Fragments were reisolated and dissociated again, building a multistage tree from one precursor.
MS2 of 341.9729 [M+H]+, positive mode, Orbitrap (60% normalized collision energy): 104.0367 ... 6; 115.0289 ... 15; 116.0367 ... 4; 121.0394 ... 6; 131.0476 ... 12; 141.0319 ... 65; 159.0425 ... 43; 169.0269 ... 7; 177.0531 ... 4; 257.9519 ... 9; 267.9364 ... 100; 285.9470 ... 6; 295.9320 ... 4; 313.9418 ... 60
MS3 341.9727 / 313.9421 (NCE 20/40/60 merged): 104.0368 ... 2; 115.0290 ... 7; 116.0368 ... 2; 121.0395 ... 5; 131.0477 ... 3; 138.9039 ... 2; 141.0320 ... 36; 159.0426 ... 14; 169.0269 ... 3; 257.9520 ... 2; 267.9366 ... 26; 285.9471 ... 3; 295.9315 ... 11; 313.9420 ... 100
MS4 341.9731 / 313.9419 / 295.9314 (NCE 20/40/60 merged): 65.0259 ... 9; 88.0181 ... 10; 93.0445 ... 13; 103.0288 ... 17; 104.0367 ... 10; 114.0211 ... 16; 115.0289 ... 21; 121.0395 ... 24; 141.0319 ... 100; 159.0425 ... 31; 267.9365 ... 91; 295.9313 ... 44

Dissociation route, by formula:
C11H9IN3O2+, minus C2H4 gives C9H5IN3O2+, minus H2O gives C9H3IN3O+
1. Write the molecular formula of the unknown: C11H8IN3O2
2. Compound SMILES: CCOC(=O)c1nc2c(C#N)cccn2c1I
